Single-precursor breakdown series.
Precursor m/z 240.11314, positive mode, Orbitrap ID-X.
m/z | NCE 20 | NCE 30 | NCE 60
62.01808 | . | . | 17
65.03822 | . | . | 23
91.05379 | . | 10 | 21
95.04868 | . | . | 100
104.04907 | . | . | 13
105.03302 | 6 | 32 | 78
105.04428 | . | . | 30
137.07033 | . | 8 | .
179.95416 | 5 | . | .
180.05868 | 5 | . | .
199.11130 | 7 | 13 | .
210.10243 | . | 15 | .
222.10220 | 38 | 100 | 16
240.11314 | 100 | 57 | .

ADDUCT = [M+H-H2O]+
FORMULA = C14H15N3O2
SMILES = O=C(Nc1cc(C2CCCO2)n[nH]1)c1ccccc1
NAME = N-[3-(oxolan-2-yl)-1H-pyrazol-5-yl]benzamide
